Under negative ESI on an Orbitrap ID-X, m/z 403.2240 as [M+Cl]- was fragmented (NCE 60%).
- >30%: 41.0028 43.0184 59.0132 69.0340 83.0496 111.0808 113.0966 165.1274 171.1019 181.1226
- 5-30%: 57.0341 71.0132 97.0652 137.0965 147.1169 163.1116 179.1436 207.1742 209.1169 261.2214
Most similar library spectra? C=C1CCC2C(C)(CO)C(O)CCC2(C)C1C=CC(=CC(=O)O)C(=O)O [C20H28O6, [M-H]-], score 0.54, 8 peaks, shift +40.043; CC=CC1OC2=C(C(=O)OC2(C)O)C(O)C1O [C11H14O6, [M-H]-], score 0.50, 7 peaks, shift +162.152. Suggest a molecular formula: C21H36O5. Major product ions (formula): 171.1019 C9H15O3-, 165.1274 C11H17O-, 111.0808 C7H11O-, 83.0496 C5H7O-, 59.0132 C2H3O2-. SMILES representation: CCCCCC(C)(O)C=CC1C(O)CC(O)C1CC=CCCCC(=O)O. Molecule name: Carboprost.
